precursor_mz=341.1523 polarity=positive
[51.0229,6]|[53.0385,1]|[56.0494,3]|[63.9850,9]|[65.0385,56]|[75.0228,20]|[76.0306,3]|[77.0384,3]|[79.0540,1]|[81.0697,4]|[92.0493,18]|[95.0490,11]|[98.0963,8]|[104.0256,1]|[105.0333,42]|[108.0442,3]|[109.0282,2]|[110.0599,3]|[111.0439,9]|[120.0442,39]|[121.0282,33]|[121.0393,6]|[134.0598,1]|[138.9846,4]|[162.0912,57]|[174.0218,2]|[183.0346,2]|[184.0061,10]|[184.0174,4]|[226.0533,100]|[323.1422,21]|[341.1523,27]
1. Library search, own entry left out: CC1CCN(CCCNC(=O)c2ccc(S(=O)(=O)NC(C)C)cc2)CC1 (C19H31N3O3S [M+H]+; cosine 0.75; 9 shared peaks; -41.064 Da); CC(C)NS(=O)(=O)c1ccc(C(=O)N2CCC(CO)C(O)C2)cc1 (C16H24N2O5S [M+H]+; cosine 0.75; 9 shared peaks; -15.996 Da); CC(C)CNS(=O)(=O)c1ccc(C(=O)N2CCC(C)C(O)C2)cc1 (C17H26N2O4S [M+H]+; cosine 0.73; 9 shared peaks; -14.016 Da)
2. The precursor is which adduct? [M+H]+
3. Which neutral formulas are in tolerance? C15H26ClFO5 (-0.8 ppm), C10H25N6O3PS (+1.1 ppm), C13H22F2N2O6 (+1.3 ppm), C19H21ClN4 (-1.3 ppm), C16H24N2O4S (-1.9 ppm); 30 CHNOPSFCl formulas within 5 ppm
4. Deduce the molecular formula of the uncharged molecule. C16H24N2O4S
5. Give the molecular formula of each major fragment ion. 226.0533 C10H12NO3S+; 162.0912 C10H12NO+; 65.0385 C5H5+
6. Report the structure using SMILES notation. CC(C)NS(=O)(=O)c1ccc(C(=O)N2CCC(C)C(O)C2)cc1
7. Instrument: Orbitrap ID-X, MSn scans merged into one pseudo-MS2
8. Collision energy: stepped or merged NCE 20/30/40/60
